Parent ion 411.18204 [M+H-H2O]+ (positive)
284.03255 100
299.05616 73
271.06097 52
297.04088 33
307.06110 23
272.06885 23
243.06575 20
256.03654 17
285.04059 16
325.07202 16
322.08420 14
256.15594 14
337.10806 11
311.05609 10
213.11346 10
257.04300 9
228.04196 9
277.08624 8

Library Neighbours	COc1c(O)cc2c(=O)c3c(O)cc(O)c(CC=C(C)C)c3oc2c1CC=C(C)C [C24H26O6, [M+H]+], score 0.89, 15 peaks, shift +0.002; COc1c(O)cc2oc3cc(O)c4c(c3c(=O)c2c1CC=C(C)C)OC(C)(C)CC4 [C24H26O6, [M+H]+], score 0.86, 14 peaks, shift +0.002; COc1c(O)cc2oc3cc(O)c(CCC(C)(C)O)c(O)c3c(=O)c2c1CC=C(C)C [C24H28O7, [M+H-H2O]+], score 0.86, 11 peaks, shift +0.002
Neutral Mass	428.1835
Candidate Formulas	C19H30Cl2N6O (-1.1 ppm), C14H30Cl2F4N6 (+1.9 ppm), C24H28O7 (+4.3 ppm); 76 CHNOPSFCl formulas within 5 ppm
Formula	C24H28O7
Precursor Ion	C24H27O6+
Rdbe	11
Np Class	Shikimates and Phenylpropanoids; Xanthones
Groups	phenol, alcohol, methoxy, benzene ring, prenyl
Smiles	COc1c(O)cc2oc3cc(O)c(CC=C(C)C)c(O)c3c(=O)c2c1CCC(C)(C)O
Name	Garcinone d
Instrument	Orbitrap ID-X
Collision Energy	60% (normalized)
